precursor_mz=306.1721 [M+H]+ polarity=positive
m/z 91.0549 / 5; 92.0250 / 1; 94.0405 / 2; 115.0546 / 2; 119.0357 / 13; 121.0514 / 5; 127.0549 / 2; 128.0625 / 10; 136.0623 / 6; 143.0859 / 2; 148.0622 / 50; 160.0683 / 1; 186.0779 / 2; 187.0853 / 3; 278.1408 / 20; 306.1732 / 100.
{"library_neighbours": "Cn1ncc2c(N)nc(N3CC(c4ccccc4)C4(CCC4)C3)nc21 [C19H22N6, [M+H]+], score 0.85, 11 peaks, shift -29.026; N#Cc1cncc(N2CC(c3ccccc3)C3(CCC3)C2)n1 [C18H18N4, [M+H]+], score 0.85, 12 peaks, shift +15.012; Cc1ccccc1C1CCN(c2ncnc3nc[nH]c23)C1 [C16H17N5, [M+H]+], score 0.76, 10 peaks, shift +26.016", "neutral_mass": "305.1640", "candidate_formulas": "C18H19N5 (+2.5 ppm), C12H21F2N5O2 (-4.9 ppm), C14H25ClFN3O (-7.2 ppm); 18 CHNOPSFCl formulas within 10 ppm", "formula": "C18H19N5", "neutral_losses": "C2H4 (ethylene) to 278.1408", "diagnostic_ions": "136.0623 = protonated adenine; 91.0549 = benzyl/tropylium", "groups": "benzene ring, pyrrolidine, imidazole, pyrimidine", "smiles": "c1cccc(C2CN(c3ncnc4nc[nH]c34)CC23CCC3)c1", "name": "6-{8-phenyl-6-azaspiro[3.4]octan-6-yl}-7H-purine", "instrument": "Bruker timsTOF Pro 2", "collision_energy": "20/40/60 eV combined", "ccs": "176.5"}
